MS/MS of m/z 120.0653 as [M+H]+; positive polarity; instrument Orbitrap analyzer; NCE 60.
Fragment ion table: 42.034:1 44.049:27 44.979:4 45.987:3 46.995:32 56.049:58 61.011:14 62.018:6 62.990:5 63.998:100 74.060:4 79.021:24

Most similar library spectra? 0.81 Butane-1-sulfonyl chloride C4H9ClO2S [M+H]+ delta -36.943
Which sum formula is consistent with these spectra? C4H9NO3
PRECURSOR_FORMULA: C4H10NO3+
Identify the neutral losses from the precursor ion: CH2O2 (formic acid (or H2O + CO)) to 74.060
Classify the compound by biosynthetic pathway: Amino acids and Peptides; Small peptides
Identify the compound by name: L-homoserine
Q: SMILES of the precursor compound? NC(CCO)C(=O)O
